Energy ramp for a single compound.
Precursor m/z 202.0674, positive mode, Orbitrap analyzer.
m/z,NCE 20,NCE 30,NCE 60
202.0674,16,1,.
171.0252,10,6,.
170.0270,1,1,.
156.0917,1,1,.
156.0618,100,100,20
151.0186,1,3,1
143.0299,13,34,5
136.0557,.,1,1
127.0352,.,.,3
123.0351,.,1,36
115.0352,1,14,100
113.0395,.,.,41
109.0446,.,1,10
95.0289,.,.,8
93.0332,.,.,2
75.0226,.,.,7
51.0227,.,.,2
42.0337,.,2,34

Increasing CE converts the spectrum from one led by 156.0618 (C8H8F2N+) to one led by 115.0352 (C6H5F2+).
{"adduct": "[M+H]+", "fragments": "171.0252 C8H5F2O2+, 156.0618 C8H8F2N+, 143.0299 C7H5F2O+, 115.0352 C6H5F2+, 109.0446 C7H6F+, 42.0337 C2H4N+", "formula": "C9H9F2NO2", "smiles": "CNC(C(=O)O)c1cc(F)ccc1F"}
